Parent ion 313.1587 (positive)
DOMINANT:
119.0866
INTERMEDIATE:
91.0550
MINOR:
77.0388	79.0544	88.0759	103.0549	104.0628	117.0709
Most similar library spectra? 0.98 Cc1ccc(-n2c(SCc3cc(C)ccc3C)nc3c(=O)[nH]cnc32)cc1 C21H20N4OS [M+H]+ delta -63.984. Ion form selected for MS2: [M+H]+. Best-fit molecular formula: C15H24N2O3S. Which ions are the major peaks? 119.0866 C9H11+, 117.0709 C9H9+, 91.0550 C7H7+. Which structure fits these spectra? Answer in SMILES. Cc1cccc(CNCCS(=O)(=O)N2CCOCC2)c1C. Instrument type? Bruker timsTOF Pro 2. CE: 40 eV. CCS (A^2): 176.4.
